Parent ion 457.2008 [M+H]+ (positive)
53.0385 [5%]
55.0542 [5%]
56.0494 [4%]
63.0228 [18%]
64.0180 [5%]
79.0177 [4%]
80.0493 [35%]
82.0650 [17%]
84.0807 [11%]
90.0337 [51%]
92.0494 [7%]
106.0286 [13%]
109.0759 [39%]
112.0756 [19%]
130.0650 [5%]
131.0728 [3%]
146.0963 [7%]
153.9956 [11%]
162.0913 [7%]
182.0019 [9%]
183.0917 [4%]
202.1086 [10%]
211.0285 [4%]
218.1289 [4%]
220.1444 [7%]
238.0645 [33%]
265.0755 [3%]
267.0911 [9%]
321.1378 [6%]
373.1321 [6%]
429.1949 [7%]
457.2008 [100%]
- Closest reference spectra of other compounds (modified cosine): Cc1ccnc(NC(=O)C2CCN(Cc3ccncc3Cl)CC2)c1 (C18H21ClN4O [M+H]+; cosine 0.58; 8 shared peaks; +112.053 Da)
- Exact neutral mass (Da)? 456.1944
- Molecular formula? C22H28N6O3S
- Diagnostic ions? 84.0807 = tetrahydropyridinium (piperidine type)
- In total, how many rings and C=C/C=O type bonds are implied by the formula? 12
- Compound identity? 1-{[1-(BUTAN-2-YL)-1H-1,2,3-BENZOTRIAZOL-5-YL]SULFONYL}-N-[(PYRIDIN-3-YL)METHYL]PIPERIDINE-4-CARBOXAMIDE
- Compound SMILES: C1CC(C(=O)NCc2cccnc2)CCN1S(=O)(=O)c1ccc2c(c1)nnn2C(C)CC
- Which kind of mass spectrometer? Orbitrap ID-X, MSn scans merged into one pseudo-MS2
- Collision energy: stepped or merged NCE 20/40/45/60
